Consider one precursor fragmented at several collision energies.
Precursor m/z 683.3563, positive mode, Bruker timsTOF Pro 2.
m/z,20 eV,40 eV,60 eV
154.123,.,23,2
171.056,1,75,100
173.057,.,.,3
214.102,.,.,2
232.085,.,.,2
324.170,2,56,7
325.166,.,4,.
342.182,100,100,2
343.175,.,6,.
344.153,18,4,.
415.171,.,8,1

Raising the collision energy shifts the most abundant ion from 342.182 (C19H24N3O3+) to 171.056 (C10H7N2O+).
{"adduct": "[2M+H]+", "fragments": "342.182 C19H24N3O3+; 324.170 C19H22N3O2+; 171.056 C10H7N2O+; 154.123 C9H16NO+", "formula": "C19H23N3O3", "smiles": "O=C(c1ccc(-n2cccn2)cc1)N1CCOCC1C1CCCC1O"}
